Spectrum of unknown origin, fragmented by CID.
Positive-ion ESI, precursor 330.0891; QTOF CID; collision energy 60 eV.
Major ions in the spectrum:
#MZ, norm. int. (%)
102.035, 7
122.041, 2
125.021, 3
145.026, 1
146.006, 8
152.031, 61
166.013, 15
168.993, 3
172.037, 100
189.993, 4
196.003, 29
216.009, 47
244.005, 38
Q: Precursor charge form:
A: [M+H]+
Q: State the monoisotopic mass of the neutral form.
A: 329.0810
Q: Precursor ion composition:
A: C14H15F3N3OS+
Q: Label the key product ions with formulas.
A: 244.005 C10H5F3NOS+, 216.009 C9H5F3NS+, 196.003 C9H4F2NS+
Q: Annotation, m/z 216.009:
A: C9H5F3NS+
Q: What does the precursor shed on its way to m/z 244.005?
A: C4H10N2
Q: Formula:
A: C14H14F3N3OS
Q: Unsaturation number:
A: 8
Q: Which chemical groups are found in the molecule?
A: amide, primary amine, pyridine, pyrrolidine, thiophene, trifluoromethyl
Q: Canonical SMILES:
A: Cc1c(C(=O)N2CCC(N)C2)sc2nc(C(F)(F)F)ccc12
